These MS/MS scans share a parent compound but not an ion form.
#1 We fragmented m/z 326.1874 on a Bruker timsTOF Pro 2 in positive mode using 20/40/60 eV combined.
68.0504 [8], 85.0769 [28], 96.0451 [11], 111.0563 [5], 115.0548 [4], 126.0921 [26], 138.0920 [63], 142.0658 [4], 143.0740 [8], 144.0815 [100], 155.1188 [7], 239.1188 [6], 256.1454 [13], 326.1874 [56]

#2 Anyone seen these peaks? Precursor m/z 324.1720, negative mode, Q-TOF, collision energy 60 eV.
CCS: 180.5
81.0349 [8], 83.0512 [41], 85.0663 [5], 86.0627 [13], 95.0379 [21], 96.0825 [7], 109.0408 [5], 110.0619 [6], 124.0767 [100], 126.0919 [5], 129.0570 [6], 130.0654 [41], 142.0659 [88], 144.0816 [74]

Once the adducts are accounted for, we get 325.1801 from 326.1874 as [M+H]+, 325.1793 from 324.1720 as [M-H]-.
Formula	C19H23N3O2
Fragments	from the [M+H]+ precursor, 256.1454 C15H18N3O+, 144.0815 C10H10N+, 138.0920 C8H12NO+, 126.0921 C7H12NO+, 85.0769 C4H9N2+
Smiles	CCCc1nc(C)c(CNC(=O)Cc2c[nH]c3c(C)cccc23)o1
